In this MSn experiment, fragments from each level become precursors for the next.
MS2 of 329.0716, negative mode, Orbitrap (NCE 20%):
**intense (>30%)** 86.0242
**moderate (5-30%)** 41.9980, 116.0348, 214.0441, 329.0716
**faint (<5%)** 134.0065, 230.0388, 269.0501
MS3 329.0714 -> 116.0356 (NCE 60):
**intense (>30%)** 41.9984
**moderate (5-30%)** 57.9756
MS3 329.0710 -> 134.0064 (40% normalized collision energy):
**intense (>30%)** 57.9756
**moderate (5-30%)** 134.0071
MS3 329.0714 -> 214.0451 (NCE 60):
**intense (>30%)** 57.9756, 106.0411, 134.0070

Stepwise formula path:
C15H13N4O3S- -(C11H7N3S)-> C4H6NO3-
C15H13N4O3S- -(C8H9N3O3)-> C7H4NS-
C15H13N4O3S- -(C4H5NO3)-> C11H8N3S-
Adduct	[M-H]-
Formula	C15H14N4O3S
Smiles	O=C(NC(CO)CO)c1nccnc1-c1nc2ccccc2s1
